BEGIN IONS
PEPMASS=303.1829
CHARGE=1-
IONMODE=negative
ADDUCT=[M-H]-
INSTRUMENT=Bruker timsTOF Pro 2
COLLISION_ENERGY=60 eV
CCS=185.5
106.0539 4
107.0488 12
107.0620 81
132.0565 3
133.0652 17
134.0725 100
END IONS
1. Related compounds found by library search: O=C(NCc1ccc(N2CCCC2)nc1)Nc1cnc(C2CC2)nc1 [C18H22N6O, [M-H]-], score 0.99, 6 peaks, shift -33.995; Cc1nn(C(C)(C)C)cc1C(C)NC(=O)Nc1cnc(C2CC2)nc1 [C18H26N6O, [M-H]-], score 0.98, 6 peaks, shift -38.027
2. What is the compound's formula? C16H24N4O2
3. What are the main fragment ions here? 134.0725 C7H8N3-; 132.0565 C7H6N3-; 107.0620 C6H7N2-; 107.0488 C7H7O-; 106.0539 C6H6N2-
4. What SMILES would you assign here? c1(NC(=O)NC2CC(C)(C)OC2(C)C)cnc(C2CC2)nc1
